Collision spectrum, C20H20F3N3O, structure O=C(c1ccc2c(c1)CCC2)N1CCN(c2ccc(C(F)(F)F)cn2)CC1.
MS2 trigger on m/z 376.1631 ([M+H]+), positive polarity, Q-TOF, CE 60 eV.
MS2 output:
intense, 30-100%: 115.0545 [C9H7+],117.0702 [C9H9+],145.0659 [C10H9O+]. moderate, 5-30%: 91.0545 [C7H7+].
Collision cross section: 185.3
